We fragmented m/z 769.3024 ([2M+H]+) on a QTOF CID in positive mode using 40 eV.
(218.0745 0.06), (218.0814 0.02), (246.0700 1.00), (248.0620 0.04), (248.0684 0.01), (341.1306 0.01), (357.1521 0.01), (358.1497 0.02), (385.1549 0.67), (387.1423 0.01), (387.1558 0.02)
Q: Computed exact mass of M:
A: 384.1481
Q: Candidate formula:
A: C17H20N8OS
Q: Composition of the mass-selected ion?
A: C34H41N16O2S2+
Q: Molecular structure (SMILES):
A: Cc1cc2c(N3CCCC3C(=O)N3CCC(c4nn[nH]n4)C3)ncnc2s1
